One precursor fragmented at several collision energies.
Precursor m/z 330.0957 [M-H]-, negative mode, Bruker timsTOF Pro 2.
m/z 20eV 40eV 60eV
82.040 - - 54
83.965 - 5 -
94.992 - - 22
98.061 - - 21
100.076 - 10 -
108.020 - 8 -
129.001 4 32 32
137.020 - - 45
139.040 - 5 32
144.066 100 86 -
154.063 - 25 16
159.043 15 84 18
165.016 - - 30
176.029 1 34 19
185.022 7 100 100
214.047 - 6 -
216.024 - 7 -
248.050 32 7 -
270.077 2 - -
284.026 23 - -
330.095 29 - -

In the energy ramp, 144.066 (C6H10NO3-) starts as the base peak and 185.022 (C9H4F3O-) ends as it.
{"formula": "C15H16F3NO4", "smiles": "O=C(O)CC1CN(C(=O)Cc2ccccc2C(F)(F)F)CCO1"}
